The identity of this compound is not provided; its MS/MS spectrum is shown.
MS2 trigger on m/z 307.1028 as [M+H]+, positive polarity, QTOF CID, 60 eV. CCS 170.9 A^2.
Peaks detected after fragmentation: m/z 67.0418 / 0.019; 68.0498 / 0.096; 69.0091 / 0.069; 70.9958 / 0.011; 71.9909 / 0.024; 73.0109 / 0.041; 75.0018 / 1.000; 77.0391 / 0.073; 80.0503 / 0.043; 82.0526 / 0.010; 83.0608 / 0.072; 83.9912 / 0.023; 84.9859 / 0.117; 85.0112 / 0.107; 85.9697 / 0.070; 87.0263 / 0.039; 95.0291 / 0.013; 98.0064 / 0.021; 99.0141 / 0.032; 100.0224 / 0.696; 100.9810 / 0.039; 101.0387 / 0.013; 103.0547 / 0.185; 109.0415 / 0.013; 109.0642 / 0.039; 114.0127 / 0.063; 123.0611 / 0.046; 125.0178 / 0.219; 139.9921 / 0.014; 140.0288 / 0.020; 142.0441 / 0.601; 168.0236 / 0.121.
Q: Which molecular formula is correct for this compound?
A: C14H15FN4OS
Q: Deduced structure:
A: O=C(NCCc1cccc(F)c1)Nc1nnc(C2CC2)s1
